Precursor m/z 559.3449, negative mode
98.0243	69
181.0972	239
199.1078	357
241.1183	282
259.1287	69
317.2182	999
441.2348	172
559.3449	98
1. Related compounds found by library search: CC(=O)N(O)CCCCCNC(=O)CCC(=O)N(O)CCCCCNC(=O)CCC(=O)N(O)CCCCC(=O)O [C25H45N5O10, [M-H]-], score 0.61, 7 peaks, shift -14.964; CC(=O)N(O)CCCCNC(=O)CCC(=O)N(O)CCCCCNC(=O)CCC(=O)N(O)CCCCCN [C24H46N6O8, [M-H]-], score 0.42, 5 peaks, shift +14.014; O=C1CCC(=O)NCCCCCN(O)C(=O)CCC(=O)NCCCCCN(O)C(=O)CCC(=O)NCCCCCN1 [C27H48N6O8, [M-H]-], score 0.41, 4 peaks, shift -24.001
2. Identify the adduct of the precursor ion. [M-H]-
3. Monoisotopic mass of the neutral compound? 560.3534
4. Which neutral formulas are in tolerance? C26H47ClF2N8O (-1.4 ppm), C25H48N6O8 (-2.1 ppm), C26H49F5N4OS (-4.5 ppm); 93 CHNOPSFCl formulas within 5 ppm
5. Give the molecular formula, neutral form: C25H48N6O8
6. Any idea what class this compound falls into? Carboxylic acids and derivatives / Carboxylic acid derivatives
7. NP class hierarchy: Fatty acids; Fatty amides; N-acyl amines
8. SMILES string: CC(=O)N(O)CCCCCNC(=O)CCC(=O)N(O)CCCCCNC(=O)CCC(=O)N(O)CCCCCN
9. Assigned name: deferoxamine
10. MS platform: Orbitrap ID-X
11. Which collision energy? NCE 20%
